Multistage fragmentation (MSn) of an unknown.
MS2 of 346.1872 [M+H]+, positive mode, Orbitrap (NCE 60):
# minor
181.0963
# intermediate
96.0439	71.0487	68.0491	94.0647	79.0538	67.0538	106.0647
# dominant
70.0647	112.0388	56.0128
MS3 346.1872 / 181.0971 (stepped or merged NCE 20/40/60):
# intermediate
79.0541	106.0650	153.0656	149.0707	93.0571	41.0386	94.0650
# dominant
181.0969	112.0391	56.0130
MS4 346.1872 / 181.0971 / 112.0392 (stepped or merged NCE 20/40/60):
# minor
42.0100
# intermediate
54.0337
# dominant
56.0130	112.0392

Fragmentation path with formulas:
C17H24N5O3+, minus C8H11N3O gives C9H13N2O2+
1. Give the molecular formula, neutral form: C17H23N5O3
2. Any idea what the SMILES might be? CCOc1ccccc1NC(=O)N1CCC(n2cc(COC)nn2)C1
